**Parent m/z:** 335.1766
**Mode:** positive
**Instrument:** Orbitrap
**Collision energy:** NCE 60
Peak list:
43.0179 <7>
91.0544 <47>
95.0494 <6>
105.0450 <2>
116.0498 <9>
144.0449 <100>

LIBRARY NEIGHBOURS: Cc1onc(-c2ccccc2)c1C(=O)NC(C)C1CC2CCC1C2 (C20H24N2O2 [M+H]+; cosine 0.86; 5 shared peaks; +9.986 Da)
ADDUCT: [M+H]+
CANDIDATE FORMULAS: C14H22N8S (+1.5 ppm), C13H26F4N2OS (-2.6 ppm), C15H24F2N2O4 (-3.3 ppm), C21H22N2O2 (+3.6 ppm); 21 CHNOPSFCl formulas within 5 ppm
FORMULA: C21H22N2O2
FRAGMENTS: 144.0449 C9H6NO+, 116.0498 C8H6N+, 91.0544 C7H7+
SMILES: Cc1onc(-c2ccccc2)c1C(=O)NC(C)CCc1ccccc1
NAME: 5-methyl-3-phenyl-N-(4-phenylbutan-2-yl)-1,2-oxazole-4-carboxamide
